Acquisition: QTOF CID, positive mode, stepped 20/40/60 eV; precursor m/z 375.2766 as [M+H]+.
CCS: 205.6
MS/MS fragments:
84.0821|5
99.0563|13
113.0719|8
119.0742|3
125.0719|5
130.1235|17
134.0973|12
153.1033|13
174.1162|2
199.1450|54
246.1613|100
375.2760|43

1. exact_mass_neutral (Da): 374.2682
2. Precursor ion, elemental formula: C21H35N4O2+
3. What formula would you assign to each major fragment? 246.1613 C14H20N3O+; 199.1450 C10H19N2O2+; 153.1033 C8H13N2O+; 134.0973 C9H12N+; 130.1235 C7H16NO+; 125.0719 C6H9N2O+; 113.0719 C5H9N2O+; 99.0563 C4H7N2O+
4. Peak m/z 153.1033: C8H13N2O+
5. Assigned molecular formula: C21H34N4O2
6. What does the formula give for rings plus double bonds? 7
7. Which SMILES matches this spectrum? CCOC1CCN(C(=O)NCCN2CCN(c3cccc(C)c3)CC2)CC1
8. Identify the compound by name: 4-ethoxy-N-{2-[4-(3-methylphenyl)piperazin-1-yl]ethyl}piperidine-1-carboxamide
